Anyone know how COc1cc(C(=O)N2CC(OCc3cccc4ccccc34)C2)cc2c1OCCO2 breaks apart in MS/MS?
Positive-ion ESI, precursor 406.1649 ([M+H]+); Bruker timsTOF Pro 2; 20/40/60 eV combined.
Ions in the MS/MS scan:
s (> 30 %)	141.0705 [C11H9+]
m (5–30 %)	115.0546 [C9H7+],193.0502 [C10H9O4+],406.1655 [C24H24NO5+]
w (≤ 5 %)	165.0567 [C9H9O3+]
